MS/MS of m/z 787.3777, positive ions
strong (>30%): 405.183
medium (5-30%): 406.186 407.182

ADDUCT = [2M+Na]+
NEUTRAL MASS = 382.1926
FORMULA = C19H30N2O4S
INSTRUMENT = Bruker timsTOF Pro 2
COLLISION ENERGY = stepped 20/40/60 eV
CCS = 280.7
